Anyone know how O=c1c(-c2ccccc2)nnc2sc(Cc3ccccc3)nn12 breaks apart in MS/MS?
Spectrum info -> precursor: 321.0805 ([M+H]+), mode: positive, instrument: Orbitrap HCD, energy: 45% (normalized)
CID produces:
strong (>30%): 91.054 135.026
medium (5-30%): 293.085 161.017 104.049
weak (<5%): 215.038 321.080 117.057
